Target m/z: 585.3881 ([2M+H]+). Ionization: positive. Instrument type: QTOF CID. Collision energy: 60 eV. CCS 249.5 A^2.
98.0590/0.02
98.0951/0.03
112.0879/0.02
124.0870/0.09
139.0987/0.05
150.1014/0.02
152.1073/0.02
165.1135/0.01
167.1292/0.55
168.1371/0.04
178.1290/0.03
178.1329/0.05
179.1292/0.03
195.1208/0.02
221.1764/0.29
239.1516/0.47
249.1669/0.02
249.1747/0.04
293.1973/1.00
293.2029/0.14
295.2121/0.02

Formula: C15H24N4O2
Smiles: O(CC1CC1)C(C)C(=O)N1CCn2c(nnc2C(C)C)C1
